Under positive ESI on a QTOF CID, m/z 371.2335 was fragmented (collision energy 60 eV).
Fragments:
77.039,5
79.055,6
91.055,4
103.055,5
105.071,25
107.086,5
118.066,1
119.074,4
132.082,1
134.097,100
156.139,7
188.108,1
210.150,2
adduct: [M+H]+
formula: C22H30N2O3
name: 1-(2,3-dimethylphenyl)-4-[4-(oxolan-3-yl)piperidine-1-carbonyl]pyrrolidin-2-one
smiles: Cc1cccc(N2CC(C(=O)N3CCC(C4CCOC4)CC3)CC2=O)c1C
